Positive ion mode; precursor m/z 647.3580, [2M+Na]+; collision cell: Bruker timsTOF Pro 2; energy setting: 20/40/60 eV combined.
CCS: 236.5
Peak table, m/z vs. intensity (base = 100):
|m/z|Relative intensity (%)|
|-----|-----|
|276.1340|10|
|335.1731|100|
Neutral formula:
C19H24N2O2
